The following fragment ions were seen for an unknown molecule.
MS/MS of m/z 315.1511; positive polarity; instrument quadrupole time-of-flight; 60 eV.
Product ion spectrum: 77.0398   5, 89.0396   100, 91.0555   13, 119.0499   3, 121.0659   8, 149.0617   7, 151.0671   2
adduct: [M+H]+
formula: C18H19FN2O2
smiles: COCc1cccc(C(=O)N2CCN(C)c3cc(F)ccc32)c1
